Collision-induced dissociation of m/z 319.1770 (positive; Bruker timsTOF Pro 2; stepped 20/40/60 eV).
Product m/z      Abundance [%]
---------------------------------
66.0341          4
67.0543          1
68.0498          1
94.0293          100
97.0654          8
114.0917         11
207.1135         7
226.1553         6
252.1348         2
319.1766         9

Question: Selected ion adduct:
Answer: [M+H]+
Question: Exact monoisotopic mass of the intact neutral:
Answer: 318.1692
Question: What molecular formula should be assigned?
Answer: C16H22N4O3
Question: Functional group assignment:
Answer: amide
Question: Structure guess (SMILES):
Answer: C(=O)(NC(c1nc(C(C)C)no1)C1CCOCC1)c1ccc[nH]1
